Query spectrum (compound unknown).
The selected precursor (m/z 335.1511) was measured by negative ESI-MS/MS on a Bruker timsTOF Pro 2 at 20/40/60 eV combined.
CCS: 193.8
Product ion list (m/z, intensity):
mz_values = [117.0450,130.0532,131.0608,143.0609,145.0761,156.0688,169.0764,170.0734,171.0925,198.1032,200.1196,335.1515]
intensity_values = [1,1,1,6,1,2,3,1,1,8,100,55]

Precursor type [M-H]-; M(neutral) = 335.1511 + 1.0073 = 336.1584 Da.
42 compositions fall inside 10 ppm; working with C19H20N4O2 (-0.7 ppm; RDBE 12).
Fragment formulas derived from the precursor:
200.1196 C12H14N3-, loss of C7H5NO2
198.1032 C12H12N3-, loss of C7H7NO2
143.0609 C9H7N2-, loss of C10H12N2O2
Hit: 3-[4-(1H-1,3-benzodiazol-2-yl)piperidine-1-carbonyl]-6-methyl-1,2-dihydropyridin-2-one, C19H20N4O2, Cc1ccc(C(=O)N2CCC(c3nc4ccccc4[nH]3)CC2)c(=O)[nH]1
